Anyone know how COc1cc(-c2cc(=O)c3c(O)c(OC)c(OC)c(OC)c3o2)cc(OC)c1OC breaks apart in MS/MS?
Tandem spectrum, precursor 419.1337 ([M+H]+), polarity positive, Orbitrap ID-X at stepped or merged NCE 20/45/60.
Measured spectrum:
169.0131 (6), 178.0624 (5, C10H10O3+), 193.0858 (5, C11H13O3+), 197.0080 (6), 215.0186 (6), 328.0578 (10), 346.0684 (4), 358.1045 (9, C19H18O7+), 359.0394 (4), 371.0759 (20, C19H15O8+), 389.0870 (52, C19H17O9+), 419.1330 (100, C21H23O9+)
